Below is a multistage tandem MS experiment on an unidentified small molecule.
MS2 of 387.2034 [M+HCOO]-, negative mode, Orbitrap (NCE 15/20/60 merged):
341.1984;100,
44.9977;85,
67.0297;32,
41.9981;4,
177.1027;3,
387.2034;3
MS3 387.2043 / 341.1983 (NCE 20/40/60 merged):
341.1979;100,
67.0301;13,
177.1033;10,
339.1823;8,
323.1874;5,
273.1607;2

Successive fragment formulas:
C20H27N4O4-, minus CH2O2 gives C19H25N4O2-
Formula: C19H26N4O2
Smiles: Cc1cc(CCC(=O)NC2CC(Cn3cccn3)CC2O)cc(C)n1
